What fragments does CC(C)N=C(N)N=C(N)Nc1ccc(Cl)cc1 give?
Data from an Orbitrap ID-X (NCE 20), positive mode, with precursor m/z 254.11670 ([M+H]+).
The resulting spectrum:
MZ,Abund
102.10263,0.350
153.02161,0.022
170.04820,1.000
195.04336,0.023
254.11708,0.388
